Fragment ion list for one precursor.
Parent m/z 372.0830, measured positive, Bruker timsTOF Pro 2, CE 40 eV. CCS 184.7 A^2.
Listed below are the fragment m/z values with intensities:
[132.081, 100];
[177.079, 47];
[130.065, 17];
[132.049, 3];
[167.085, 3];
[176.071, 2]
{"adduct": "[M+H]+", "neutral_mass": "371.0751", "precursor_ion": "C15H16F2N3O4S+", "formula": "C15H15F2N3O4S", "groups": "carboxylic acid, aniline nitrogen, sulfonamide, benzene ring, pyrazole", "smiles": "O=C(O)C1CCN(S(=O)(=O)c2cnn(CC(F)F)c2)c2ccccc21"}
